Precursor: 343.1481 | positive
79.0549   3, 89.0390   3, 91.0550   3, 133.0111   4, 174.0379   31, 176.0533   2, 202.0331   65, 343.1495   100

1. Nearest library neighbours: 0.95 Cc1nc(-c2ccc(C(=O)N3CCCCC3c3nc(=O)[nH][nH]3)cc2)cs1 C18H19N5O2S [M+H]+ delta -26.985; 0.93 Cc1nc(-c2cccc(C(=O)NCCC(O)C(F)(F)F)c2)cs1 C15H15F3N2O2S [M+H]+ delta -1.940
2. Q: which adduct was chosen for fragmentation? [M+H]+
3. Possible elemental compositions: C19H22N2O2S (+1.8 ppm), C14H17F3N6O (-2.3 ppm), C18H27ClO2S (-3.5 ppm), C21H20F2O2 (-6.8 ppm), C11H20F6N2O3 (+8.8 ppm); 65 CHNOPSFCl formulas within 10 ppm
4. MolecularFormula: C19H22N2O2S
5. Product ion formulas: 202.0331 C11H8NOS+; 174.0379 C10H8NS+
6. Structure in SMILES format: Cc1nc(-c2ccc(C(=O)N3CC4CCC3C(CO)C4)cc2)cs1
7. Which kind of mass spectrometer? Bruker timsTOF Pro 2
8. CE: stepped 20/40/60 eV
9. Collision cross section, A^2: 186.3
